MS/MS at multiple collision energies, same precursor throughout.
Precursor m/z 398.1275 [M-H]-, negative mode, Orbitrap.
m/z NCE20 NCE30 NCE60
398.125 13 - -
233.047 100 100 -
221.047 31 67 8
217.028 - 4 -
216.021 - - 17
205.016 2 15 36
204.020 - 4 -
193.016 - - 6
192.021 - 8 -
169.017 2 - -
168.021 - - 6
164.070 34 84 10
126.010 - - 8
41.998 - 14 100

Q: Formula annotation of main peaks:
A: 41.998 CNO-
Q: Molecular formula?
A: C21H22ClN3O3
Q: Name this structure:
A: 8'-CHLORO-1-(4-ETHOXYBENZOYL)-3',4'-DIHYDRO-1'H-SPIRO[PIPERIDINE-4,2'-QUINAZOLIN]-4'-ONE
Q: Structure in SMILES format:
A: CCOc1ccc(C(=O)N2CCC3(CC2)NC(=O)c2cccc(Cl)c2N3)cc1
